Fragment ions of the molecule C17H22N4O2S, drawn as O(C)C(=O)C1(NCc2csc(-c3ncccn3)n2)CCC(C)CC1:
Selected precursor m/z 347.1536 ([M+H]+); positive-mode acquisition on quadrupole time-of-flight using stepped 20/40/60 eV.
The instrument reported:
70.9958,4 / 106.0406,5 / 176.0287,84 (C8H6N3S+) / 287.1342,100 (C15H19N4S+) / 347.1547,16 (C17H23N4O2S+)
